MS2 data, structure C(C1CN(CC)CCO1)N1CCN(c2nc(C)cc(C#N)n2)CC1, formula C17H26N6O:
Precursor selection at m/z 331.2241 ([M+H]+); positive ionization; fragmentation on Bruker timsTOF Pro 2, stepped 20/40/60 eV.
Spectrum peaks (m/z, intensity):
msms <- data.frame(mz = c(84.082, 86.097, 100.076, 102.092, 118.040, 128.108, 161.083, 187.099, 201.102, 216.125, 218.142, 331.225),
  intensity = c(6, 10, 2, 9, 3, 25, 21, 25, 3, 18, 2, 100),
  ann = c("C5H10N+", "C5H12N+", "C5H10NO+", "C5H12NO+", "C6H4N3+", "C7H14NO+", "C8H9N4+", "C10H11N4+", NA, "C11H14N5+", "C11H16N5+", "C17H27N6O+"))
